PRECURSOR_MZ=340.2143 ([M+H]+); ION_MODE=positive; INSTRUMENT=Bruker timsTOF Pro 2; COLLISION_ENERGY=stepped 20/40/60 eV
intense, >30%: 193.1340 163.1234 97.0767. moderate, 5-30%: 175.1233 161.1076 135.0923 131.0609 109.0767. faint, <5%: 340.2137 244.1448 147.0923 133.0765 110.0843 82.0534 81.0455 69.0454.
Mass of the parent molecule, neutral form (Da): 339.2059. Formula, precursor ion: C19H26N5O+. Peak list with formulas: 193.1340 C11H17N2O+, 163.1234 C10H15N2+, 97.0767 C5H9N2+. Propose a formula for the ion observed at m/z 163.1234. C10H15N2+. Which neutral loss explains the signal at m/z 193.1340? C8H9N3. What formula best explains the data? C19H25N5O. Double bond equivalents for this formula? 10. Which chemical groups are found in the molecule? secondary amine, benzene ring, imidazole, pyrazole. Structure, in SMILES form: CCn1ccnc1C(NCc1ccc2cn[nH]c2c1)C1CCOCC1. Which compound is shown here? [(1-ethyl-1H-imidazol-2-yl)(oxan-4-yl)methyl][(1H-indazol-6-yl)methyl]amine.
